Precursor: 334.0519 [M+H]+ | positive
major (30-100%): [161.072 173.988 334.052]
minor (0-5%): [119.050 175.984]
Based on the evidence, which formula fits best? C16H13Cl2N3O. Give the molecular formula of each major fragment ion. 173.988 C7H6Cl2N+, 161.072 C9H9N2O+. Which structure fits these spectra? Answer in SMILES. Clc1ccc(Cl)c(NCc2nnc(-c3ccccc3C)o2)c1. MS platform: Bruker timsTOF Pro 2. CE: 20 eV. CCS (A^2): 174.3.
